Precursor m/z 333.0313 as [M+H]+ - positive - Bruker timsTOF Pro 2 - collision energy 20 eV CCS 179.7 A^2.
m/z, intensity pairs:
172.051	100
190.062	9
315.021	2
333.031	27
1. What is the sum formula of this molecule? C15H10Cl2N4O
2. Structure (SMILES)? c1ccc(-n2cnc(C(=O)Nc3cc(Cl)ccc3Cl)n2)cc1
